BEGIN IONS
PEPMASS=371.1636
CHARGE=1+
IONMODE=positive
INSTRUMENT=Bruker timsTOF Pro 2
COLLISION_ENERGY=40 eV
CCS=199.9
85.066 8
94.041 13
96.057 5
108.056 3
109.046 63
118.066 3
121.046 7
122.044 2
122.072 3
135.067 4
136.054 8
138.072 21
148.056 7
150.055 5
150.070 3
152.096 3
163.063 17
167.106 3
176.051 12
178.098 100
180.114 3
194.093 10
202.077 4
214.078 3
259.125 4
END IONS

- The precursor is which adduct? [M+H]+
- Molecular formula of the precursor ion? C18H20FN6O2+
- Single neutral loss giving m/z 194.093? C9H8FN3
- Which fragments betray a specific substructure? 109.046 = fluorobenzyl
- Top-ranked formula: C18H19FN6O2
- What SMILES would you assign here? O=C(Nc1cnn(CC2CCCO2)c1)c1cn(Cc2cccc(F)c2)nn1
